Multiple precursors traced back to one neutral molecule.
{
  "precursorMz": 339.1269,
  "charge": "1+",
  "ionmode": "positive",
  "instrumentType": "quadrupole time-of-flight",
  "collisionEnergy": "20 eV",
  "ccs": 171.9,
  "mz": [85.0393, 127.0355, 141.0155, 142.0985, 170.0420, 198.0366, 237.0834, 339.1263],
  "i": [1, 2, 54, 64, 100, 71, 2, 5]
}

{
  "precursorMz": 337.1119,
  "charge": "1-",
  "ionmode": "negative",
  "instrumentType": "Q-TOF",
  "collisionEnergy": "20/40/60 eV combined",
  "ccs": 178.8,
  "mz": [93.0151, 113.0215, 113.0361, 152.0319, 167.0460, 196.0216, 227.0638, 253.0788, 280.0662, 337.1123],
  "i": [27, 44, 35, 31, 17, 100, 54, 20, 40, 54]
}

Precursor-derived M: 338.1196 from 339.1269 as [M+H]+; 338.1192 from 337.1119 as [M-H]-.
- what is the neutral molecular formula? C15H16F2N4O3
- Assign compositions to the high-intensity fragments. from the [M+H]+ precursor, 198.0366 C9H6F2NO2+, 170.0420 C8H6F2NO+, 142.0985 C6H12N3O+, 141.0155 C7H3F2O+
- Structure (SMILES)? Fc1cc(F)cc(C(=O)NCC(=O)N(C)C(C)c2nc(C)no2)c1
